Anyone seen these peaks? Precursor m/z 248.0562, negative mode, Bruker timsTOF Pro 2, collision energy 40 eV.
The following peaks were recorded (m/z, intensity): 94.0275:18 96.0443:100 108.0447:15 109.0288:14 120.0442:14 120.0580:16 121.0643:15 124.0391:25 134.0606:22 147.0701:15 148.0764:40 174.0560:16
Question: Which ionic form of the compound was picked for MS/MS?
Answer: [M-H]-
Question: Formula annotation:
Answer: C12H11NO5
Question: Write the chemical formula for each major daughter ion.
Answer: 148.0764 C9H10NO-, 124.0391 C6H6NO2-, 96.0443 C5H6NO-
Question: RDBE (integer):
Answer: 8
Question: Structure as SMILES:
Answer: Cc1occc1C(=O)NCc1ccc(C(=O)O)o1
